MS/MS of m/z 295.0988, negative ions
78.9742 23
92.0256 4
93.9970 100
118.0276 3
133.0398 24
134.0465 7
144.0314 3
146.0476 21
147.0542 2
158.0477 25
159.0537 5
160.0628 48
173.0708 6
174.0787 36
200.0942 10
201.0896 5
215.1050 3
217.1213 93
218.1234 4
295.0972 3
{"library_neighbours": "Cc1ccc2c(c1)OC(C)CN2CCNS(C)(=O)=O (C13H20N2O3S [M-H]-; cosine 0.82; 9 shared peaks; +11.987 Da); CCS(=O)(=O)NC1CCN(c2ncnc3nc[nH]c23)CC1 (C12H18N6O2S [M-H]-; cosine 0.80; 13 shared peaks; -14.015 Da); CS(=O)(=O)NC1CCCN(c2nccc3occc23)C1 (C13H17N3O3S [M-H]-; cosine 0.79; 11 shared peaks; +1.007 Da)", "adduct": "[M-H]-", "candidate_formulas": "C11H16N6O2S (+1.8 ppm), C10H21ClN4O2S (-4.4 ppm), C8H15ClF2N8 (-5.2 ppm); 39 CHNOPSFCl formulas within 10 ppm", "formula": "C11H16N6O2S", "fragments": "217.1213 C10H13N6-, 160.0628 C7H6N5-, 93.9970 CH4NO2S-", "smiles": "C1(C)CN(c2ncnc3nc[nH]c23)CCN1S(C)(=O)=O", "instrument": "Bruker timsTOF Pro 2", "collision_energy": "40 eV", "ccs": "164.4"}
